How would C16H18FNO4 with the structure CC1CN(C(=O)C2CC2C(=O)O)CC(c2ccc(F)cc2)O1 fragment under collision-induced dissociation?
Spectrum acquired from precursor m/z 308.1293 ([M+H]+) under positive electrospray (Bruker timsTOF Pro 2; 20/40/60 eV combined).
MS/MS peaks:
Product m/z:
290.119; 152.071; 196.114; 308.130; 124.040; 178.103; 113.024; 112.040; 94.029; 95.013; 123.061; 109.045
I(rel):
1.00; 0.29; 0.24; 0.22; 0.12; 0.11; 0.10; 0.08; 0.07; 0.07; 0.03; 0.03
label:
C16H17FNO3+; -; C11H15FNO+; C16H19FNO4+; C6H6NO2+; C11H13FN+; C5H5O3+; C5H6NO2+; C5H4NO+; C5H3O2+; C8H8F+; C7H6F+
CCS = 175.0
